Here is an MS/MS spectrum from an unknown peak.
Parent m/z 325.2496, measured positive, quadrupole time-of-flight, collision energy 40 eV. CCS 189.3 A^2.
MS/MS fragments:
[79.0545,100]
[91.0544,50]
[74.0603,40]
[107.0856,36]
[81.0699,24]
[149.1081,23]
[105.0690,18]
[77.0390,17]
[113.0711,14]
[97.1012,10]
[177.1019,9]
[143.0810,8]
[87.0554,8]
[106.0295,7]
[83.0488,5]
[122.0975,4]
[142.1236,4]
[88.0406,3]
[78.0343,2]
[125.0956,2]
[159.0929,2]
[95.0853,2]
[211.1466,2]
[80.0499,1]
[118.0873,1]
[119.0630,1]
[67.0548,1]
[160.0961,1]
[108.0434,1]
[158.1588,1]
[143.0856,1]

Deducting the [M+H]+ adduct from the precursor gives 325.2496 - 1.0073 = 324.2423 Da.
At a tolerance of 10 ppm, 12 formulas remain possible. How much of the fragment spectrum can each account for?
C18H32N2O3 +3.2 ppm, 94%
C16H29FN6 -4.5 ppm, 82%
C12H33N6O2P +6.4 ppm, 23%
C11H29FN8O2 +7.9 ppm, 26%
C23H32O -9.2 ppm, 67%
Alternative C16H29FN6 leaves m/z 143.0810 unexplained; C18H32N2O3 annotates it as C6H11N2O2+.
Of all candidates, C18H32N2O3 explains the product ions best (+3.2 ppm, RDBE 4).
Proposed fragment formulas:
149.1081 C9H13N2+, loss of C9H20O3
107.0856 C8H11+, loss of C10H22N2O3
105.0690 C8H9+, loss of C10H24N2O3
91.0544 C7H7+, loss of C11H26N2O3
81.0699 C6H9+, loss of C12H24N2O3
79.0545 C6H7+, loss of C12H26N2O3
74.0603 C3H8NO+, loss of C15H25NO2
Annotation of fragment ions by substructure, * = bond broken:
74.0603 *CCNC(*)=O
The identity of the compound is O=C(NCCOC1CCCCCC1)NC1CCOC(C2CC2)C1, formula C18H32N2O3.
